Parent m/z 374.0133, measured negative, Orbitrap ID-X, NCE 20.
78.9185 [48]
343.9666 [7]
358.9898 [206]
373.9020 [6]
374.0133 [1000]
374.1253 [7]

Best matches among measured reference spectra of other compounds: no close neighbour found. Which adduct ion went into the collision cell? [M-H]-. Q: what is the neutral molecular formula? C16H14BrN3O3. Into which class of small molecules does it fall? Organoheterocyclic compounds > Diazanaphthalenes > Benzodiazines. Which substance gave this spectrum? WHI-P154. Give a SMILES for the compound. c12cc(OC)c(OC)cc1c(Nc1ccc(O)c(Br)c1)ncn2.
